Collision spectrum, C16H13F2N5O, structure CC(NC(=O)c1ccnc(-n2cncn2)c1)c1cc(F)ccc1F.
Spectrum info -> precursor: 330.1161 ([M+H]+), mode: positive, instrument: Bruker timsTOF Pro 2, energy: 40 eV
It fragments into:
STRONG (>30%): [303.106, 163.062, 121.040]
MEDIUM (5-30%): [146.035, 141.052, 78.034]
WEAK (<5%): [189.079, 161.083, 148.051, 139.051, 120.056, 119.048, 118.041, 93.045]
CCS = 187.6
